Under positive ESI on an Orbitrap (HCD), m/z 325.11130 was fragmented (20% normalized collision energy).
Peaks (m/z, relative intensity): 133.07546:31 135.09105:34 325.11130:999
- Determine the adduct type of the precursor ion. [M+H]+
- Formulas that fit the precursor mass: C17H16N4OS (-1.4 ppm), C17H22ClO2P (-1.8 ppm), C12H16F4N4S (+2.6 ppm), C10H13FN10S (+3.3 ppm); 29 CHNOPSFCl formulas within 5 ppm
- What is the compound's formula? C17H16N4OS
- Can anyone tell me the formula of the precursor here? C17H17N4OS+
- Annotate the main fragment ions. 135.09105 C8H11N2+, 133.07546 C8H9N2+
- Molecular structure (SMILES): n1c(NC(=O)c2cc(C)nc(C3CC3)n2)sc2cccc(C)c12
